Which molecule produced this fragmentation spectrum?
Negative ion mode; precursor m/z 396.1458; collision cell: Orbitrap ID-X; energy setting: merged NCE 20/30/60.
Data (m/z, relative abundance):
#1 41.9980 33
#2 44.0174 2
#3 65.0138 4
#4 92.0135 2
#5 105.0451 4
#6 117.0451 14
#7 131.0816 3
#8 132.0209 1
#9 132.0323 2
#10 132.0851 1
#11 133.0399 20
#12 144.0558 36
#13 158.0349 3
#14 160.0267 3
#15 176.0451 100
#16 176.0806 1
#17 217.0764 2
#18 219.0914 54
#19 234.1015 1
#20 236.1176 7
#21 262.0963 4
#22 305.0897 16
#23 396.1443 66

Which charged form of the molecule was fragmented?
[M-H]-
Monoisotopic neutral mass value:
397.1539
The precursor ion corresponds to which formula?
C23H18N5O2-
What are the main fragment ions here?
219.0914 C15H11N2-, 176.0451 C8H6N3O2-, 144.0558 C8H6N3-
What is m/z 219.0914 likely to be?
C15H11N2-
Product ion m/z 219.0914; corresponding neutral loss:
C8H7N3O2
Any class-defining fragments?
41.9980 = cyanate
Elemental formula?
C23H19N5O2
What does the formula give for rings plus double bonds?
17
Can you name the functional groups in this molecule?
amide, benzene ring, furan, imidazole, pyrazole
Enter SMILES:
O=C(NC(Cc1ccccc1)c1nc2ccccc2[nH]1)c1cc(-c2ccco2)[nH]n1
